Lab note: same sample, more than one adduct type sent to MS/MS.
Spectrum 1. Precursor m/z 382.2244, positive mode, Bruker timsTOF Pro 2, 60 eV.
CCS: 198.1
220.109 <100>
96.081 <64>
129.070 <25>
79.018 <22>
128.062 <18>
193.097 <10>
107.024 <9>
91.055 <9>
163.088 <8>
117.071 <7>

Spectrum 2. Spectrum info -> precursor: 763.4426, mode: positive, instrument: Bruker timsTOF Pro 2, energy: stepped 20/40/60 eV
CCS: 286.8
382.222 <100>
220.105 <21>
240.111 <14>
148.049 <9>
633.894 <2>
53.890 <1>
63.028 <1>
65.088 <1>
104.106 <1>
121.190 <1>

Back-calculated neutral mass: 381.2171 from 382.2244 as [M+H]+, 381.2177 from 763.4426 as [2M+H]+.
FORMULA	C21H27N5O2
FRAGMENTS	from the [M+H]+ precursor, 220.109 C11H14N3O2+; 129.070 C10H9+; 128.062 C10H8+; 96.081 C6H10N+; 79.018 C5H3O+
SMILES	NC1CN(C(=O)c2cc3n(n2)CC2(CCNCC2)OC3)CC1c1ccccc1
